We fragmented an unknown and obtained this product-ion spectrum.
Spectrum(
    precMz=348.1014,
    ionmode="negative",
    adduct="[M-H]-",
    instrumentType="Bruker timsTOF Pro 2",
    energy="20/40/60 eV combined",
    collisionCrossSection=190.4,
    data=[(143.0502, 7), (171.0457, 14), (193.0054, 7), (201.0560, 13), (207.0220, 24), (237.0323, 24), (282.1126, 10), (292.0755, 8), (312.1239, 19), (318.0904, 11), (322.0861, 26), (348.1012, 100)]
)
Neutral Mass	349.1081
Fragments	322.0861 C16H17ClNO4-; 318.0904 C17H17ClNO3-; 312.1239 C18H18NO4-; 292.0755 C15H15ClNO3-; 282.1126 C17H16NO3-; 237.0323 C12H10ClO3-; 193.0054 C10H6ClO2-; 143.0502 C10H7O-
Neutral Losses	C2H2 (acetylene) to 322.0861, CH2O (formaldehyde) to 318.0904, ClH (hydrogen chloride) to 312.1239
Formula	C18H20ClNO4
Rdbe	9
Groups	amide, benzene ring, aryl chloride, alkyne
Smiles	C#CC(NC(=O)c1cc(Cl)c2c(c1)OCCCO2)C1CCOCC1
